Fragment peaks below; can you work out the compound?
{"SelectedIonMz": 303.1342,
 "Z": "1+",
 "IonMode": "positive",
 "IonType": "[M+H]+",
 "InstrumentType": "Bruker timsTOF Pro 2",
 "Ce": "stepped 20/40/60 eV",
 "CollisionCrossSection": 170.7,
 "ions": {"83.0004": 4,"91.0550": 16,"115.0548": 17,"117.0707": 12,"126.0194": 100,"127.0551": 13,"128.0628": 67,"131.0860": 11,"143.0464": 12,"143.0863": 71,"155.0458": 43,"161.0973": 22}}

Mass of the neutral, [M+H]+ basis: 303.1342 - 1.0073 = 302.1269 Da
10 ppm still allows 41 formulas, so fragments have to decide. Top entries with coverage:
C16H18N2O4 +0.9 ppm, 100%
C14H20F2N2OS +1.6 ppm, 96%
C10H19N6O3P +4.3 ppm, 97%
C9H15FN8O3 +6.0 ppm, 100%
Rather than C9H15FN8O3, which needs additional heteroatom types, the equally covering C16H18N2O4 is selected (+0.9 ppm, RDBE 9).
Candidate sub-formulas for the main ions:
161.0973 C11H13O+, loss of C5H6N2O3
155.0458 C6H7N2O3+, loss of C10H12O
143.0863 C11H11+, loss of C5H8N2O4
128.0628 C10H8+, loss of C6H11N2O4
126.0194 C5H4NO3+, loss of C11H15NO
Output: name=3-methoxy-N-{[(2S,3R)-2-phenyloxolan-3-yl]methyl}-1,2-oxazole-5-carboxamide; formula=C16H18N2O4; smiles=COc1cc(C(=O)NCC2CCOC2c2ccccc2)on1
